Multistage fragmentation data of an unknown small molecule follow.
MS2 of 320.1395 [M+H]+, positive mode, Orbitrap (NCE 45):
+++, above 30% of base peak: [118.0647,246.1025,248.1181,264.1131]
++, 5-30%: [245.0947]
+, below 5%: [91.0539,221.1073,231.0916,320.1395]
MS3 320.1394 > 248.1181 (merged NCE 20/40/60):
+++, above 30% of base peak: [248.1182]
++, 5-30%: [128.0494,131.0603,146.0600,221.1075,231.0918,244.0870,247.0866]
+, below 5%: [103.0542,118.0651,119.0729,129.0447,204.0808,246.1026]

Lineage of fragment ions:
C19H18N3O2+ -(C3H4O2)-> C16H14N3+
formula: C19H17N3O2
smiles: CCOC(=O)c1nc(N2CCc3ccccc32)c2ccccc2n1
